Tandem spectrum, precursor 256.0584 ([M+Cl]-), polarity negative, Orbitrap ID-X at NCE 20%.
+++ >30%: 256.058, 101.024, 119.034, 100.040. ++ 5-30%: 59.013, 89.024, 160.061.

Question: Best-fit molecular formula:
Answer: C8H15NO6
Question: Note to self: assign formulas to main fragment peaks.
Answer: 119.034 C4H7O4-; 101.024 C4H5O3-; 100.040 C4H6NO2-
Question: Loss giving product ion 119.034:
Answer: C4H8ClNO2
Question: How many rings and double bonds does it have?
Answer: 2
Question: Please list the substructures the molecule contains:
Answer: amide; aldehyde; alcohol
Question: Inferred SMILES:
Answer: C(C=O)(NC(C)=O)C(O)C(O)C(O)CO
Question: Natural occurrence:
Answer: Phaseolus vulgaris, Homo sapiens
